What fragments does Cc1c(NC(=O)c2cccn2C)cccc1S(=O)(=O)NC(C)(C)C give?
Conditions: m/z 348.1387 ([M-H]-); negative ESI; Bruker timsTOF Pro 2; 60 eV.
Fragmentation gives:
Dominant (> 30 %): 104.0510 [C7H6N-] 131.0380 [C8H5NO-] 194.0857 212.0957 [C13H12N2O-]
Intermediate (5–30 %): 63.9635 [O2S-] 80.0512 [C5H6N-] 103.0428 [C7H5N-] 132.0455 [C8H6NO-]
Collision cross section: 184.1
